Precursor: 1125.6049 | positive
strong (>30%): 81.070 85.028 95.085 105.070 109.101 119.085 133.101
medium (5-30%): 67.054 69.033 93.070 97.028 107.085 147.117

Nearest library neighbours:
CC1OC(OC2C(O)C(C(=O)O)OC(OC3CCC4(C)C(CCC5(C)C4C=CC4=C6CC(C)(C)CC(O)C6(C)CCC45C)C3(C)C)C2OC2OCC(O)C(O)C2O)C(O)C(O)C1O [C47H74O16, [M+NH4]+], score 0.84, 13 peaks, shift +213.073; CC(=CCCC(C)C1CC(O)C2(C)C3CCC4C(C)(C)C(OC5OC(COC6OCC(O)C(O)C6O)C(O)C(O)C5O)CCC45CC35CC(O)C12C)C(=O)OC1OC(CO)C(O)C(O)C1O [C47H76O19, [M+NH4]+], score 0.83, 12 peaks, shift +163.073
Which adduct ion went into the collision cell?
[M+H]+
What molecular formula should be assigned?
C54H92O24
Key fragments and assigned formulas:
97.028 C5H5O2+; 85.028 C4H5O2+; 69.033 C4H5O+
Which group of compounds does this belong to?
Steroidal glycosides
Natural-product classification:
Terpenoids > Triterpenoids > Cucurbitane triterpenoids
Any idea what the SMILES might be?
OC1C(CO)OC(OCC2OC(OC3CCC4C(=CCC5C4(C)C(O)CC4(C)C(C(C)CCC(OC6OC(CO)C(O)C(O)C6OC6OC(CO)C(O)C(O)C6O)C(C)(C)O)CCC54C)C3(C)C)C(O)C(O)C2O)C(O)C1O
Molecule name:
Mogroside IV
Family-level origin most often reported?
Cucurbitaceae
MS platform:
Orbitrap ID-X
CE:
NCE 60
